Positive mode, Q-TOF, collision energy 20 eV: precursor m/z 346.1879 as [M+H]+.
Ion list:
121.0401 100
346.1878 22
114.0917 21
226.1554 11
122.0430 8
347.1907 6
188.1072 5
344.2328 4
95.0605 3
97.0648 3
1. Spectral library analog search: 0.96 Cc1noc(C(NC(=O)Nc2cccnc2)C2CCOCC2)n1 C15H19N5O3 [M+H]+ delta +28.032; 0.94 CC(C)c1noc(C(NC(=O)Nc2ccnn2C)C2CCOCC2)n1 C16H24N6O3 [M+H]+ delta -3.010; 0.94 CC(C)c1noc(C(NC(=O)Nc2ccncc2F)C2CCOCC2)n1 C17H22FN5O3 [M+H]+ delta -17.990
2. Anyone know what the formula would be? C17H23N5O3
3. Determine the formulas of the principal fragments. 226.1554 C11H20N3O2+, 121.0401 C6H5N2O+, 114.0917 C6H12NO+, 95.0605 C5H7N2+
4. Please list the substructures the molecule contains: urea; pyridine
5. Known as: 1-[(oxan-4-yl)[3-(propan-2-yl)-1,2,4-oxadiazol-5-yl]methyl]-3-(pyridin-3-yl)urea
6. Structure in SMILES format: CC(C)c1noc(C(NC(=O)Nc2cccnc2)C2CCOCC2)n1
